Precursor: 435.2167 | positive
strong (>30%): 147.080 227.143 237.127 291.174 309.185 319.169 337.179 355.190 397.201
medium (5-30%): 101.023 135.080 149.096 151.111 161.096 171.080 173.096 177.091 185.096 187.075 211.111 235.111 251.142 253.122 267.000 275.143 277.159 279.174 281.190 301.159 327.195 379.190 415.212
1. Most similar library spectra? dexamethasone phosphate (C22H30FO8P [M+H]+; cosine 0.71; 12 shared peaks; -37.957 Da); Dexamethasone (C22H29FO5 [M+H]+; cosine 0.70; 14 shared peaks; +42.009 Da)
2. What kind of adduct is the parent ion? [M+H]+
3. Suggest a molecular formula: C24H31FO6
4. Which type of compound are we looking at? Steroids and steroid derivatives / Pregnane steroids
5. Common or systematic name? Dexamethasone acetate
6. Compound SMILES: CC(=O)OCC(=O)C1(O)C(C)CC2C3CCC4=CC(=O)C=CC4(C)C3(F)C(O)CC21C
7. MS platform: Orbitrap ID-X
8. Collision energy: NCE 15%
